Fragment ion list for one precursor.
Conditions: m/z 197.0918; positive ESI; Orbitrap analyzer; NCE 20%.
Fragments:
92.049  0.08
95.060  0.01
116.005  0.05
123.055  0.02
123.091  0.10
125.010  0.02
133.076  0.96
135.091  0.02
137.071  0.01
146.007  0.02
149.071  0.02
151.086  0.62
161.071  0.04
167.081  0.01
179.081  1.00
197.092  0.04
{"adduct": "[M+H]+", "formula": "C9H12N2O3", "smiles": "Cn1cc(C(=O)O)c(C2CCOC2)n1"}
